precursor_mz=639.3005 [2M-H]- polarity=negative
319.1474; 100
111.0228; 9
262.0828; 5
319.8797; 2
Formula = C17H21FN2O3
Groups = amide, phenol, benzene ring, aryl fluoride
Smiles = O=C(NC1CCCC(C(=O)NC2CC2)C1)c1cc(F)ccc1O
Instrument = Bruker timsTOF Pro 2
Collision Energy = stepped 20/40/60 eV
Ccs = 236.7
